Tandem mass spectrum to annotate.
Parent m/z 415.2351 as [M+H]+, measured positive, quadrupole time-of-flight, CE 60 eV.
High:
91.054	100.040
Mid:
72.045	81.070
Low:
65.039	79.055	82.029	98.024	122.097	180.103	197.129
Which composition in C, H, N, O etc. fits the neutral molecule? C22H30N4O4. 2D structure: c1cccc(CN(C)C(=O)NCCC(=O)NC2CCC(N3C(=O)CCC3=O)CC2)c1. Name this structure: 3-{[benzyl(methyl)carbamoyl]amino}-N-[4-(2,5-dioxopyrrolidin-1-yl)cyclohexyl]propanamide.
